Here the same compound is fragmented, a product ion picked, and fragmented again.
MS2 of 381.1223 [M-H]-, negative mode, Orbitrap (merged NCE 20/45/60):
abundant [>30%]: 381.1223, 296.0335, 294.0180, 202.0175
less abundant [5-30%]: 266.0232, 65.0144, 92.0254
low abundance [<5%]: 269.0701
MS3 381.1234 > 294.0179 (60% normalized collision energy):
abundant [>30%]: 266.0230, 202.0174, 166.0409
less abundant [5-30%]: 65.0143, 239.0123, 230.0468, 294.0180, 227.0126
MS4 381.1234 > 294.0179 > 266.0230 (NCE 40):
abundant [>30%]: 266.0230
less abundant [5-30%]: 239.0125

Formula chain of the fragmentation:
C19H18ClN6O- -(C5H13N)-> C14H5ClN5O- -(CO)-> C13H5ClN5-
FORMULA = C19H19ClN6O
SMILES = CC(CN(C)C)Oc1nc(Nc2cc3cccc(Cl)c3cn2)cnc1C#N
